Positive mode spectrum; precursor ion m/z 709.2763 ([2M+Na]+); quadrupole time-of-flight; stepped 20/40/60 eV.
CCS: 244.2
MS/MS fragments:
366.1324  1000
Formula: C20H17N5O
Fragments: 366.1324 C20H17N5NaO+
